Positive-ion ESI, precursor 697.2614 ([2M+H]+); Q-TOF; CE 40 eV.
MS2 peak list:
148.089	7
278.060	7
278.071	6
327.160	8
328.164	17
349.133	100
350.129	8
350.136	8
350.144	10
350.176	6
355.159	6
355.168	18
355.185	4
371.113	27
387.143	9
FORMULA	C16H20N4O3S
FRAGMENTS	349.133 C16H21N4O3S+
GROUPS	amide, sulfone, benzene ring
SMILES	Cc1ccccc1-c1nnc(S(=O)(=O)CC(=O)N(C)C2CC2)n1C
NAME	N-cyclopropyl-N-methyl-2-{[4-methyl-5-(2-methylphenyl)-4H-1,2,4-triazol-3-yl]sulfonyl}acetamide
